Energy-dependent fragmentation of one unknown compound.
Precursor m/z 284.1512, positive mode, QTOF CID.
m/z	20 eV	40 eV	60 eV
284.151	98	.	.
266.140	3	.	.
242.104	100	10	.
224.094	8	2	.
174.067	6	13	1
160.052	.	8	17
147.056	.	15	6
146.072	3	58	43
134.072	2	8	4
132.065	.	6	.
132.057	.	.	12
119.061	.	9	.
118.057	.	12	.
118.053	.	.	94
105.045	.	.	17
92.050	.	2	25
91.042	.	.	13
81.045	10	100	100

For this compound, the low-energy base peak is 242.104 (C12H12N5O+) and the high-energy base peak is 81.045 (C4H5N2+).
What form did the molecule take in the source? [M+H]+
Peak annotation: 242.104 C12H12N5O+, 174.067 C9H8N3O+, 160.052 C8H6N3O+, 146.072 C8H8N3+, 132.057 C7H6N3+, 118.053 C7H6N2+, 81.045 C4H5N2+
Anyone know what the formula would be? C15H17N5O
Structure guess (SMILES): CC(C)n1cc2cc(NC(=O)Cn3cccn3)ccc2n1
